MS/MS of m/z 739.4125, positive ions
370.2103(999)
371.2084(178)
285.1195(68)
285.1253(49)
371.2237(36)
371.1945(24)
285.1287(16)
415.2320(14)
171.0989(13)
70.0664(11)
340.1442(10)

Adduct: [2M+H]+
Neutral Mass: 369.2028
Formula: C19H26F3N3O
Precursor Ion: C38H53F6N6O2+
Fragments: 370.2103 C19H27F3N3O+
Smiles: c1cccc(CC(F)(F)F)c1CNC(=O)NC1CC(N2CCCCC2)C1
Instrument: Bruker timsTOF Pro 2
Collision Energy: 40 eV
Ccs: 271.4
